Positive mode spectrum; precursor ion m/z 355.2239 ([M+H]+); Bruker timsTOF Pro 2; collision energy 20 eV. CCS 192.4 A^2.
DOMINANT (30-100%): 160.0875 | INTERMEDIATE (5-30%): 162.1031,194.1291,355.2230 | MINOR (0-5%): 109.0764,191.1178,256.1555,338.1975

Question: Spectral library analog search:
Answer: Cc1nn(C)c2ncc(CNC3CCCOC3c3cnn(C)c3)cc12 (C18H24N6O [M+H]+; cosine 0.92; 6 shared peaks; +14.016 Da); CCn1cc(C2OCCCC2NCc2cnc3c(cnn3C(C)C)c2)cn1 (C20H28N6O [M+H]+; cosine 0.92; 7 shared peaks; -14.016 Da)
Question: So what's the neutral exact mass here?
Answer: 354.2168
Question: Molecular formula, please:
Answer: C19H26N6O
Question: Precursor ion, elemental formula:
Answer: C19H27N6O+
Question: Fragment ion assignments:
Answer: 338.1975 C19H24N5O+; 194.1291 C10H16N3O+; 162.1031 C9H12N3+; 160.0875 C9H10N3+
Question: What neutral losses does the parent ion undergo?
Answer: H3N (ammonia) to 338.1975
Question: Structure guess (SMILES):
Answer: CCn1cc(C2OCCCC2NCc2cnc3c(c2)c(C)nn3C)cn1
